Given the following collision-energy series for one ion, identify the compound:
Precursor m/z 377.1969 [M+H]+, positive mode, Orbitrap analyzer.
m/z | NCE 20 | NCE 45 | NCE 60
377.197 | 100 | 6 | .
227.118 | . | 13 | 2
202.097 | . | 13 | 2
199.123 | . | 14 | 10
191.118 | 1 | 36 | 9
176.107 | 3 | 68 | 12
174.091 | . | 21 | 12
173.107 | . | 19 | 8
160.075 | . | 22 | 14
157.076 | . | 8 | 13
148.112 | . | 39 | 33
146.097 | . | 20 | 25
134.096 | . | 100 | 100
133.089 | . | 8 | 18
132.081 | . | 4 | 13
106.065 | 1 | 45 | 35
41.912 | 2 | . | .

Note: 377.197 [C22H25N4O2+] is the top peak at low CE, replaced by 134.096 [C9H12N+] once the energy is high.
For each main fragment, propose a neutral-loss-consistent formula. 227.118 C14H15N2O+, 202.097 C11H12N3O+, 199.123 C13H15N2+, 173.107 C11H13N2+, 160.075 C10H10NO+, 157.076 C10H9N2+, 148.112 C10H14N+, 146.097 C10H12N+. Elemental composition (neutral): C22H24N4O2. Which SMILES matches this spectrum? CN(C)c1cccc(CCc2nc(C3CC(=O)N(c4ccccc4)C3)no2)c1.
